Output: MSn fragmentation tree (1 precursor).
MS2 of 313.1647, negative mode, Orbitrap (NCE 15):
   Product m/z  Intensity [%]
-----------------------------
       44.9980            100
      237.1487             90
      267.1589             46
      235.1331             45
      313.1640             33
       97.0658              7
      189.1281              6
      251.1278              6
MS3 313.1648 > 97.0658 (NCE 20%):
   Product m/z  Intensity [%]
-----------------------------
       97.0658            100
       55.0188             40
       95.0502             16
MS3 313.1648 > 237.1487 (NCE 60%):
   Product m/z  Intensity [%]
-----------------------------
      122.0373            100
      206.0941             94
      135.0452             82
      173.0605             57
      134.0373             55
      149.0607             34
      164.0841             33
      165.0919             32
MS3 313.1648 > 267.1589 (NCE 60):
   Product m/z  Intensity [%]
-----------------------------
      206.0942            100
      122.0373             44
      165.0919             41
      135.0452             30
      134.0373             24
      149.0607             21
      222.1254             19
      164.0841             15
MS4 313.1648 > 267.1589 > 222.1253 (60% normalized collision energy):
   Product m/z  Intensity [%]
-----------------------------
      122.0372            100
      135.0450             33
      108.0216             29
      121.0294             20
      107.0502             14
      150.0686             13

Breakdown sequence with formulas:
C16H25O6- -(C10H16O5)-> C6H9O-
C16H25O6- -(C2H4O3)-> C14H21O3-
C16H25O6- -(CH2O2)-> C15H23O4- -(C2H5O)-> C13H18O3-
1. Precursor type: [M+HCOO]-
2. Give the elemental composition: C15H24O4
3. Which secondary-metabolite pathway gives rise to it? Terpenoids > Sesquiterpenoids
4. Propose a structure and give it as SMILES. C12(C)CCC(O)C(C)(C)C1C(=O)C=C(C)C2(O)CO
5. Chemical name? Ustusol a
